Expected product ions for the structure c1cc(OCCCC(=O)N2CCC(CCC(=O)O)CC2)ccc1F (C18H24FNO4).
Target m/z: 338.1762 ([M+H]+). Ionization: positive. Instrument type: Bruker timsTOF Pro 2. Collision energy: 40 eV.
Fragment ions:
# tall
226.1444
# medium
95.0862,123.0815,138.0922,140.1078,158.1185
# short
81.0706,166.0870
